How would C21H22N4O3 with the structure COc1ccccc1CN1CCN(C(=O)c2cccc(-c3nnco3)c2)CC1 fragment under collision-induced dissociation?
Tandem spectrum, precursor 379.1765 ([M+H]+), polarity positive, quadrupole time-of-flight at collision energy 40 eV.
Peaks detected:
121.0658=100% 91.0549=88% 93.0707=15%
